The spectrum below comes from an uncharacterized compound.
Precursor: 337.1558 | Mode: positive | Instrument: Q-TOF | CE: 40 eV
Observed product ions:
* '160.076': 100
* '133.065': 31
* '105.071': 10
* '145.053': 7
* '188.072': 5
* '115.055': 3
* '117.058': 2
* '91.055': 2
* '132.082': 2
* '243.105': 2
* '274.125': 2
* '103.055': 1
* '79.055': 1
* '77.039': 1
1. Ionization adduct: [M+H]+
2. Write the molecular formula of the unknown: C20H20N2O3
3. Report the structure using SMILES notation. COc1ccc2[nH]cc(CC(=O)NC3c4ccccc4CC3O)c2c1
